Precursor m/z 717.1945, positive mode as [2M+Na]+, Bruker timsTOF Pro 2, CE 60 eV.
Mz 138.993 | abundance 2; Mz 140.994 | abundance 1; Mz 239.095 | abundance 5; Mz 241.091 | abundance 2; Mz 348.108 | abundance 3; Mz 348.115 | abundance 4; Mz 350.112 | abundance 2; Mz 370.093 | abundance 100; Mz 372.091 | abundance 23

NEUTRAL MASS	347.1037
FORMULA	C17H18ClN3O3
SMILES	O=C(Cc1ccon1)N1CCCN(C(=O)c2ccc(Cl)cc2)CC1
